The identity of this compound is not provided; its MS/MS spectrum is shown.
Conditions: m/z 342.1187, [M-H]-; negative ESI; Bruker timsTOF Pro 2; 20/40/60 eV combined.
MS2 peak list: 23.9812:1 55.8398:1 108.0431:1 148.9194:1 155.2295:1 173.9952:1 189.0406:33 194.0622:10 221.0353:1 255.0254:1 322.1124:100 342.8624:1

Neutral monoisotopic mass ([M-H]-): 342.1187 + 1.0073 = 343.1260 Da
Formula: C14H16F3N5O2, +1.1 ppm, RDBE 8 (one of 60 candidates at 10 ppm).
Peak-by-peak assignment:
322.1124 C14H14F2N5O2-, loss of hydrogen fluoride (FH)
189.0406 C8H5N4O2-, loss of C6H10F3N
Record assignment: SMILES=Cc1cc(C(=O)N2CCCCC2c2nnc(CC(F)(F)F)o2)[nH]n1; formula=C14H16F3N5O2
